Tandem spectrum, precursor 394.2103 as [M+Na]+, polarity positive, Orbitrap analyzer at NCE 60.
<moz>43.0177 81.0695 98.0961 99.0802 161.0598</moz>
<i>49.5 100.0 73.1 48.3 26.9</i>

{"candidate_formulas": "C13H31ClFN7O2 (-0.3 ppm), C21H29N3O3 (+0.5 ppm), C19H34NO4P (-3.9 ppm); 21 CHNOPSFCl formulas within 5 ppm", "formula": "C21H29N3O3", "fragments": "99.0802 C6H11O+, 98.0961 C6H12N+, 81.0695 C6H9+, 43.0177 C2H3O+", "rdbe": "9", "smiles": "Cc1ccc(-c2nnc(CN3CCC(OCC4CCCCO4)CC3)o2)cc1"}
